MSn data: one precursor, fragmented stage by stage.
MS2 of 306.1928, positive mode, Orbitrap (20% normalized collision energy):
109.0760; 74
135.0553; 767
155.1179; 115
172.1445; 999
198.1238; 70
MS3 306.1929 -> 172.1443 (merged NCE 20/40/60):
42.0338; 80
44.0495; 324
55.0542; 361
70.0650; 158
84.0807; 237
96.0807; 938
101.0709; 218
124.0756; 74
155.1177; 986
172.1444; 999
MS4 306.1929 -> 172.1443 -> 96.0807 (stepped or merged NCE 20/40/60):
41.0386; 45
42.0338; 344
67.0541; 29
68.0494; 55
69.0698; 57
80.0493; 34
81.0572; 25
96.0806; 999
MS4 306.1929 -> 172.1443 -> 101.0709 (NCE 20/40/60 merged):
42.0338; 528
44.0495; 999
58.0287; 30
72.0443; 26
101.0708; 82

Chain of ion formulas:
C15H24N5O2+ -(C7H6N2O)-> C8H18N3O+ -(C2H8N2O)-> C6H10N+
C15H24N5O2+ -(C7H6N2O)-> C8H18N3O+ -(C4H9N)-> C4H9N2O+
Question: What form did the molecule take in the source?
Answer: [M+H]+
Question: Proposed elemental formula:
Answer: C15H23N5O2
Question: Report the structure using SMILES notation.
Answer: CNC(=O)CN1CCC(NC(=O)Nc2ccnc(C)c2)CC1
